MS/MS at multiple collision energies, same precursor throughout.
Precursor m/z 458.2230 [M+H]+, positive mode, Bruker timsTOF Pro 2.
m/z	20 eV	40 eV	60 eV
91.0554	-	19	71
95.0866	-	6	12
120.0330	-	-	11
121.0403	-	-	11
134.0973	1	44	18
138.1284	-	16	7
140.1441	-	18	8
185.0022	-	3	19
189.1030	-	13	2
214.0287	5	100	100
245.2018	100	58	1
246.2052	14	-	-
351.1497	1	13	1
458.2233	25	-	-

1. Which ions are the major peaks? 351.1497 C16H23N4O3S+, 245.2018 C16H25N2+, 189.1030 C11H13N2O+, 185.0022 C6H5N2O3S+, 140.1441 C9H18N+, 138.1284 C9H16N+, 134.0973 C9H12N+, 121.0403 C6H5N2O+
2. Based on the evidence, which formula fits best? C23H31N5O3S
3. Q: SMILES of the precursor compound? CNS(=O)(=O)c1ccc(NC(=O)N2CCN(Cc3ccccc3)C3(CCCCC3)C2)nc1
